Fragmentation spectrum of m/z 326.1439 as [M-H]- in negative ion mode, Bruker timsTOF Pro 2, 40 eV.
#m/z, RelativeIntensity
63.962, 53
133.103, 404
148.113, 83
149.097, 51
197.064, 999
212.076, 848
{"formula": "C16H25NO4S", "smiles": "CC(C)CC(NS(=O)(=O)c1ccc(C(C)(C)C)cc1)C(=O)O", "name": "2-(4-tert-butylbenzenesulfonamido)-4-methylpentanoic acid"}
